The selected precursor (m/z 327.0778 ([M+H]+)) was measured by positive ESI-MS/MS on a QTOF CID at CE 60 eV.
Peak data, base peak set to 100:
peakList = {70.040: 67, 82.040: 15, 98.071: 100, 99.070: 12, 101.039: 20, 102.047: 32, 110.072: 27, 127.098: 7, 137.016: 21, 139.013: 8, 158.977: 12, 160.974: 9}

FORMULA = C14H16Cl2N4O
GROUPS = amide; benzene ring; aryl chloride
SMILES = CCn1cnnc1CNC(=O)CCc1cccc(Cl)c1Cl
